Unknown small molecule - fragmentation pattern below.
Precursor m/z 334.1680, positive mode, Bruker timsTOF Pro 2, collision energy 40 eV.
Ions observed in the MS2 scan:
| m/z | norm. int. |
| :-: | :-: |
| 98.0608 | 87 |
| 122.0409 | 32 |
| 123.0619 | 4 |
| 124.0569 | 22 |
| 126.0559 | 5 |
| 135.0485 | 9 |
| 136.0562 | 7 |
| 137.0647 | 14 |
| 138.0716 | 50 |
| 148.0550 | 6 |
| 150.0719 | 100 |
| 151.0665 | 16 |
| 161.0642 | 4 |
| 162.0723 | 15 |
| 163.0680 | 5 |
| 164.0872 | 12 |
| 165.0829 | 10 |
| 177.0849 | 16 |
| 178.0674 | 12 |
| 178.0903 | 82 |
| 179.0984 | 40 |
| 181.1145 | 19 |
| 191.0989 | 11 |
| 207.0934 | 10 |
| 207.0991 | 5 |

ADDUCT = [M+H]+
FORMULA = C16H20FN5O2
SMILES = COCc1cn(CC(=O)N2CCN(c3ccc(F)cc3)CC2)nn1
